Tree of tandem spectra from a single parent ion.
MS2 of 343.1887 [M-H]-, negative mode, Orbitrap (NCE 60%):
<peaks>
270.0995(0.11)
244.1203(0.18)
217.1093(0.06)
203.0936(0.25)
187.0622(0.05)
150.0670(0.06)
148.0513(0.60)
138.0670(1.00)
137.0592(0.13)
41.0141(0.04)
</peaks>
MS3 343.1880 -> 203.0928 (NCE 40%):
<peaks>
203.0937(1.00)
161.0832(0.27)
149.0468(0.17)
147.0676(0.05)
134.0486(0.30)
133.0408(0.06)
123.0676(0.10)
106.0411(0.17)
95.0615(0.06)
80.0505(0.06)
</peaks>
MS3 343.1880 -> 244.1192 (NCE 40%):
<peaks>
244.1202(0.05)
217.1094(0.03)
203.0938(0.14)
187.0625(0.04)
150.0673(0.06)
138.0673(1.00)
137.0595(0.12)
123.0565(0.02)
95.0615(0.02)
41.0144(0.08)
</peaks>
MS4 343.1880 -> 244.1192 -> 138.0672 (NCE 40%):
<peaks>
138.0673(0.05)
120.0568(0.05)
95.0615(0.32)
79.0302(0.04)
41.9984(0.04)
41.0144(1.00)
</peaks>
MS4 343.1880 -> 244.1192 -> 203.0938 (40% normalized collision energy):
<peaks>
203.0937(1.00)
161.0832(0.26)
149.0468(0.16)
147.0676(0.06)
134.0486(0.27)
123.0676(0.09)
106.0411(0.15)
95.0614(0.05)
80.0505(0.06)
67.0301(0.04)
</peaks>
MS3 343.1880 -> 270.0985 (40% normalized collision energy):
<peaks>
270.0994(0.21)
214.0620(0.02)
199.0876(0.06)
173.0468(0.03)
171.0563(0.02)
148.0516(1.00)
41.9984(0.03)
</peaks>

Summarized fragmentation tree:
C17H23N6O2- -(C7H12N2O)-> C10H11N4O-
C17H23N6O2- -(C5H9NO)-> C12H14N5O- -(C2H3N)-> C10H11N4O-
C17H23N6O2- -(C4H11N)-> C13H12N5O2-
{"formula": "C17H24N6O2", "smiles": "Cc1nc(-n2nc(C3CC3)cc2NC(=O)NC(C)(C)C)[nH]c(=O)c1C"}
